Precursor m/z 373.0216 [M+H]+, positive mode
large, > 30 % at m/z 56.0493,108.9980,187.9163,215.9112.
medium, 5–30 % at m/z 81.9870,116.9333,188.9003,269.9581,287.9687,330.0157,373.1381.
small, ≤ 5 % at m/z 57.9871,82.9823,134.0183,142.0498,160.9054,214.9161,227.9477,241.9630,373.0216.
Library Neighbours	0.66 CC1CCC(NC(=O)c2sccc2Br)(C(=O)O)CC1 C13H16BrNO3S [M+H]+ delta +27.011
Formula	C14H17BrN2O3S
Precursor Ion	C14H18BrN2O3S+
Fragments	330.0157 C13H17BrNO2S+, 287.9687 C10H11BrNO2S+, 269.9581 C10H9BrNOS+, 215.9112 C6H3BrNOS+, 187.9163 C5H3BrNS+, 142.0498 C6H8NO3+, 108.9980 C5H3NS+, 81.9870 C4H2S+
Smiles	CC1=C(C(=O)OC(C)C)C(c2ccc(Br)s2)NC(=O)N1C
Instrument	Orbitrap ID-X, MSn scans merged into one pseudo-MS2
Collision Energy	NCE 20/30/40/60 merged
